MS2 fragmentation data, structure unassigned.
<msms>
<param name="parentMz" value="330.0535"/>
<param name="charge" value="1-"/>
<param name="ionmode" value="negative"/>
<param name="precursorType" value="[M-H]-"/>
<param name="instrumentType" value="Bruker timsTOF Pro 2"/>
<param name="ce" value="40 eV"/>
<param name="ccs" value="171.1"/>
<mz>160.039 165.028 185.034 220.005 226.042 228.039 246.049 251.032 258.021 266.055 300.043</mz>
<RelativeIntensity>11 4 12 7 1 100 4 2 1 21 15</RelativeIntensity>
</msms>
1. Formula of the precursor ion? C13H11F3N3O2S-
2. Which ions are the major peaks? 300.043 C12H9F3N3OS-, 185.034 C8H4F3N2-, 160.039 C7H5F3N-
3. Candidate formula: C13H12F3N3O2S
4. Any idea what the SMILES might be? n1cc(C(F)(F)F)cc(C(=O)Nc2nc(CCO)cs2)c1C
